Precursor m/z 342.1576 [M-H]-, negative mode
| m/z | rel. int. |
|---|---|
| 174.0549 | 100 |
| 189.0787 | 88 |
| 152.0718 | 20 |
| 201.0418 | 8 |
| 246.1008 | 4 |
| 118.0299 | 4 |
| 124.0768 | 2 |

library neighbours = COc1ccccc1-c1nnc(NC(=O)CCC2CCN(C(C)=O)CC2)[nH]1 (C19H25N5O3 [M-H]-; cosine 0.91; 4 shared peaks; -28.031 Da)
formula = C17H21N5O3
groups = amide; methoxy; benzene ring
smiles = COc1ccccc1-c1nnc(NC(=O)CNC(=O)C2CCCC2)[nH]1
instrument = Bruker timsTOF Pro 2
collision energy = 40 eV
ccs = 192.1
